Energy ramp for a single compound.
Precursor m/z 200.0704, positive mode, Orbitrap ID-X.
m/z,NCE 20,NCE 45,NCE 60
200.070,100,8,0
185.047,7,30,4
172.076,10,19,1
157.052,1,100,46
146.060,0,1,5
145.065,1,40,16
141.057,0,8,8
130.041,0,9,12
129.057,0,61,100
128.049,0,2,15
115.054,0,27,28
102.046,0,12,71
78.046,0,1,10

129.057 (C9H7N+) becomes the base peak at high energy, while 200.070 (C12H10NO2+) holds that role at low energy.
ADDUCT	[M+H-H2O]+
FRAGMENTS	185.047 C11H7NO2+; 172.076 C11H10NO+; 157.052 C10H7NO+; 129.057 C9H7N+; 128.049 C9H6N+
FORMULA	C12H11NO3
SMILES	COc1cccc(-c2c[nH]cc2C(=O)O)c1
